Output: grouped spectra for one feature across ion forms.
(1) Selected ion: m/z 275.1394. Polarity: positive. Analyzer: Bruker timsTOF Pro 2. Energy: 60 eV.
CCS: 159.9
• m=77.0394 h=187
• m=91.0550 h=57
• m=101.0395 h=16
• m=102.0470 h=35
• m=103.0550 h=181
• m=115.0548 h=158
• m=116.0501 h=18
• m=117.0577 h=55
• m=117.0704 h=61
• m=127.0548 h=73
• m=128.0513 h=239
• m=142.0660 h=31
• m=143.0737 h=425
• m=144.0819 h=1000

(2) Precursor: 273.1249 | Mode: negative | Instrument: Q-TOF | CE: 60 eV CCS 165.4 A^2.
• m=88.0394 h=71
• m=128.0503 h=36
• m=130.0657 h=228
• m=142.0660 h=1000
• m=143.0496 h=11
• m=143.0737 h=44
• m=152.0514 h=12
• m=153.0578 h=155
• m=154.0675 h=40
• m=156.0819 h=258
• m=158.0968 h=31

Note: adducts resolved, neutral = 274.1321 from 275.1394 as [M+H]+; 274.1322 from 273.1249 as [M-H]-.
- Which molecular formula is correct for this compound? C15H18N2O3
- For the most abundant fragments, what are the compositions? from the [M+H]+ precursor, 144.0819 C10H10N+, 143.0737 C10H9N+, 128.0513 C9H6N+, 115.0548 C9H7+, 77.0394 C6H5+
- Annotation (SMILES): c1cccc2c1c(CCC(=O)NCCC(=O)O)cn2C
